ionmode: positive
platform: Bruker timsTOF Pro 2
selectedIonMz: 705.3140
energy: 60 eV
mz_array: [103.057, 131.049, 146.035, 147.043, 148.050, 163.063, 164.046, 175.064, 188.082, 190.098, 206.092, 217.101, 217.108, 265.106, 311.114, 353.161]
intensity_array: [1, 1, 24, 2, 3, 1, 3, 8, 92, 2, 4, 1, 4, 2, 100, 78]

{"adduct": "[2M+H]+", "formula": "C19H20N4O3", "precursor_ion": "C38H41N8O6+", "smiles": "CC(C)n1ncc2cc(C(=O)NCC(C(=O)O)c3ccccc3)cnc21"}
